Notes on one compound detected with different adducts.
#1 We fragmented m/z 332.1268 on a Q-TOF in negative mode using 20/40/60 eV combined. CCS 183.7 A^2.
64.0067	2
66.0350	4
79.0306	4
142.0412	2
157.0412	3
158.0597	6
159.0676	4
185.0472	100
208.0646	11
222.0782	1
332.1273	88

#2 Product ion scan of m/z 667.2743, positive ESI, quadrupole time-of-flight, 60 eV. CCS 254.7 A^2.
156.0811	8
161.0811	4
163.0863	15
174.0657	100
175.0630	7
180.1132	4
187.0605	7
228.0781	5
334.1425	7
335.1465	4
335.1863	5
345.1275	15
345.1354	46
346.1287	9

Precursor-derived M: 333.1341 from 332.1268 as [M-H]-; 333.1335 from 667.2743 as [2M+H]+.
Question: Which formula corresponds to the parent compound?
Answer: C17H15N7O
Question: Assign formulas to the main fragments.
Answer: from the [2M+H]+ precursor, 334.1425 C17H16N7O+; 187.0605 C9H7N4O+; 175.0630 C8H7N4O+; 174.0657 C9H8N3O+; 161.0811 C8H9N4+
Question: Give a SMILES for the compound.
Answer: Cn1ncc(C(=O)Nc2ccc(-c3nnc[nH]3)cc2)c1-n1cccc1
